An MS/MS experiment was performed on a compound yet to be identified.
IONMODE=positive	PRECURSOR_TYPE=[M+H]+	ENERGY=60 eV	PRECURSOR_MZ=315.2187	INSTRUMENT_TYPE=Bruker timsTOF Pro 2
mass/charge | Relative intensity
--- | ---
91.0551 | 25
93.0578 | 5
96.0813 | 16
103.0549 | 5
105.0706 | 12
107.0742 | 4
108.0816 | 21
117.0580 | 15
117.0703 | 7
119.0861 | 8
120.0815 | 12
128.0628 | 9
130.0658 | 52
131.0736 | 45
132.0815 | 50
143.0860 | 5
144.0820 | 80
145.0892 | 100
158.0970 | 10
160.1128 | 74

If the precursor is [M+H]+, then M = 315.2187 - 1.0073 = 314.2114 Da.
Searched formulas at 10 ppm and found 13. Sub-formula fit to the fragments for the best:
C15H27FN4O2 -1.2 ppm, 49%
C18H26N4O +2.4 ppm, 100%
C11H23FN10 +7.3 ppm, 74%
C18H26N4O explains the most fragment signal, so it is taken as the formula (+2.4 ppm, 8 rings plus double bonds).
My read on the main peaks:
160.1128 C11H14N+, loss of C7H13N3O
145.0892 C10H11N+, loss of C8H16N3O
144.0820 C10H10N+, loss of C8H17N3O
132.0815 C9H10N+, loss of C9H17N3O
130.0658 C9H8N+, loss of C9H19N3O
Match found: C18H26N4O / Cc1cccc(NC2CCN(Cc3nnc(C(C)C)o3)CC2)c1
